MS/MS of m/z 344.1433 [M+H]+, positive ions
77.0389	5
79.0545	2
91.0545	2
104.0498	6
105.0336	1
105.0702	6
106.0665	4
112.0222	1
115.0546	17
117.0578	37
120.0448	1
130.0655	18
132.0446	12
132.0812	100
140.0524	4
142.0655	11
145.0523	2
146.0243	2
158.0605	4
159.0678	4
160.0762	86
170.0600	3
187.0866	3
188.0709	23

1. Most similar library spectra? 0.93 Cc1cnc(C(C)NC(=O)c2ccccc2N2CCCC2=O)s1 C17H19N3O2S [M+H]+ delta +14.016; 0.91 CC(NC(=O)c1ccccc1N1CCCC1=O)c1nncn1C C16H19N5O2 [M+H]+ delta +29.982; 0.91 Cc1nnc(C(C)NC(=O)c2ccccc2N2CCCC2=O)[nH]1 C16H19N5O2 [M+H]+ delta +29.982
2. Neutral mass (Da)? 343.1354
3. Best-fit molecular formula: C18H21N3O2S
4. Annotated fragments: 160.0762 C10H10NO+; 132.0812 C9H10N+; 117.0578 C8H7N+
5. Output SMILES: CCC(NC(=O)c1ccccc1N1CCCC1=O)c1nc(C)cs1
6. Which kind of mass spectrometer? Bruker timsTOF Pro 2
7. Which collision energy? 60 eV
8. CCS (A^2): 175.4
